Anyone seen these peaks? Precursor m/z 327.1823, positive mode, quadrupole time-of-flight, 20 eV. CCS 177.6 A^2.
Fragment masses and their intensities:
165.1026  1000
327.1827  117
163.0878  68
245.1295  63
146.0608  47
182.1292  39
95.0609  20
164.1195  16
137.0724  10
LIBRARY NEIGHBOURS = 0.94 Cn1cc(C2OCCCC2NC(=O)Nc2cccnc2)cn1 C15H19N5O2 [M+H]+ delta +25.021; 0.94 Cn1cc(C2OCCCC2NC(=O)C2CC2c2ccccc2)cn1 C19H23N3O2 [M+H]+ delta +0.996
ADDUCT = [M+H]+
FORMULA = C18H22N4O2
FRAGMENTS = 245.1295 C14H17N2O2+; 182.1292 C9H16N3O+; 165.1026 C9H13N2O+; 163.0878 C9H11N2O+; 146.0608 C9H8NO+
GROUPS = amide, pyridine, pyrazole
SMILES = c1nn(C)cc1C1OCCCC1NC(=O)C1CC1c1cccnc1
